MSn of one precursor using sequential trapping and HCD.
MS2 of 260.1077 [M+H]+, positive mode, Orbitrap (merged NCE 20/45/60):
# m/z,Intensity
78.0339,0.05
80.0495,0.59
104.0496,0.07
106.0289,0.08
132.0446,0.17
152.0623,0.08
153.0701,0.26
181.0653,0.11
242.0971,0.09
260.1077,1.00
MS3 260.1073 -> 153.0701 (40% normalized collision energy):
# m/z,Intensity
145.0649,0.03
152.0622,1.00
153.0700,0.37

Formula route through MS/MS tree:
C18H14NO+ -(C6H5NO)-> C12H9+
Formula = C18H13NO
Smiles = O=C(C=Cc1ccc2ccccc2c1)c1cccnc1
